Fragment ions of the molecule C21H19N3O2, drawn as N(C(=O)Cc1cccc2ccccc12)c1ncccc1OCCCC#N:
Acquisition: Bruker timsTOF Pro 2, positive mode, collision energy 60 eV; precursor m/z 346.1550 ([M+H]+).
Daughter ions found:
mz <- c(82.0530, 93.0453, 94.0293, 110.0482, 111.0560, 115.0550, 141.0706, 178.0985)
intensity <- c(42, 102, 87, 310, 551, 295, 999, 68)
ann <- c("C4H6N2+", "C5H5N2+", "C5H4NO+", "C5H6N2O+", "C5H7N2O+", NA, "C11H9+", "C9H12N3O+")
Collision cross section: 177.1
